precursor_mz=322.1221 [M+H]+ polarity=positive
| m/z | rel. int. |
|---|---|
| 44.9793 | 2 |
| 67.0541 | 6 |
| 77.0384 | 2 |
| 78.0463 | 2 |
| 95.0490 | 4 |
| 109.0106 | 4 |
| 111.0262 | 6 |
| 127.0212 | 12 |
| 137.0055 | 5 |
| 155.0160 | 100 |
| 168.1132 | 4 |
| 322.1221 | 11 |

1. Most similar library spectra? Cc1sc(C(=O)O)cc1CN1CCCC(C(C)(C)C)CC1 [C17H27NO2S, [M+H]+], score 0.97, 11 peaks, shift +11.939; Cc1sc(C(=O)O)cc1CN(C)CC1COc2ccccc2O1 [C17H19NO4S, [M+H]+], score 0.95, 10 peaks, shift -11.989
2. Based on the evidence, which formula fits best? C15H19N3O3S
3. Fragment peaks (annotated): 168.1132 C8H14N3O+, 155.0160 C7H7O2S+, 137.0055 C7H5OS+, 127.0212 C6H7OS+, 111.0262 C6H7S+, 109.0106 C6H5S+, 67.0541 C5H7+
4. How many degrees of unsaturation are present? 8
5. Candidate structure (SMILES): Cc1noc(C2CCCN(Cc3cc(C(=O)O)sc3C)C2)n1
6. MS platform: Orbitrap ID-X
7. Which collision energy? merged NCE 20/30/60
